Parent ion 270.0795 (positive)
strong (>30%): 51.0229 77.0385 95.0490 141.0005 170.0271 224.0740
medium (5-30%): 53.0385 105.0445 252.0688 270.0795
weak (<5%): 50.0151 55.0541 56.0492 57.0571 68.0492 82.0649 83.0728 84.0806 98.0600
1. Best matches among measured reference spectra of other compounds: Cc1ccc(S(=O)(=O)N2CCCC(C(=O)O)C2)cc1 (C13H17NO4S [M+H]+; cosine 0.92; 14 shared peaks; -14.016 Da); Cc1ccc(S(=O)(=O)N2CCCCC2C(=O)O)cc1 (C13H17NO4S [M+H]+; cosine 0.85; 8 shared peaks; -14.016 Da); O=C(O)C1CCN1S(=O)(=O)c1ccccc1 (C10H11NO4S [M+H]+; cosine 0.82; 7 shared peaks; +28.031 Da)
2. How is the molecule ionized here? [M+H]+
3. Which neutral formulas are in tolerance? C12H15NO4S (+0.2 ppm), C7H16ClN5O2S (+3.3 ppm), C13H8FN5O (+3.5 ppm); 11 CHNOPSFCl formulas within 5 ppm
4. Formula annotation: C12H15NO4S
5. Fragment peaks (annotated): 224.0740 C11H14NO2S+; 95.0490 C6H7O+; 77.0385 C6H5+
6. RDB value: 6
7. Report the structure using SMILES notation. O=C(O)C1CCCN(S(=O)(=O)c2ccccc2)C1
8. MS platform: Orbitrap ID-X, MSn scans merged into one pseudo-MS2
9. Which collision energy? stepped or merged NCE 20/30/40/60
